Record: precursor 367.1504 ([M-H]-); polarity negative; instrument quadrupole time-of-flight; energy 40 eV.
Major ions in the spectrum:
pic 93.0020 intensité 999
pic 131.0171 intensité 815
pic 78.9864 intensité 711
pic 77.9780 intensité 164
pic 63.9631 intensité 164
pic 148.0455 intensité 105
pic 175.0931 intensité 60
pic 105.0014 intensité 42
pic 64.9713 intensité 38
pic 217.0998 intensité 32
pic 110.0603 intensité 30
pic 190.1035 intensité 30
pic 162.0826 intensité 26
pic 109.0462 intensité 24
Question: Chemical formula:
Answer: C18H25FN2O3S
Question: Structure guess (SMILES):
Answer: CC1(Cc2ccc(F)cc2)CCCN1C(=O)NC1CCCS(=O)(=O)C1
